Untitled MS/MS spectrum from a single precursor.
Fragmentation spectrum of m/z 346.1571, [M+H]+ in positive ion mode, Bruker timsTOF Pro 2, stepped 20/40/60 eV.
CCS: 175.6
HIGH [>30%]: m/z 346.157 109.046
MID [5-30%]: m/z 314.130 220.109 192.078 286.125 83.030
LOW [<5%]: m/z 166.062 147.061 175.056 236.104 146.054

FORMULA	C18H20FN3O3
SMILES	COC(=O)c1ccc(N2CCCC(OCc3ccccc3F)C2)nn1
